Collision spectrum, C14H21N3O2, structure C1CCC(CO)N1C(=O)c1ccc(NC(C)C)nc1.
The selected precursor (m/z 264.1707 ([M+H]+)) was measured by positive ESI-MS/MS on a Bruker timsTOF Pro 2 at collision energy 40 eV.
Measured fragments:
{"mzs": [84.0808,93.0450,95.0604,106.0290,121.0402,123.0558,139.0508,222.1244], "intensities": [7,10,7,8,100,42,6,19]}
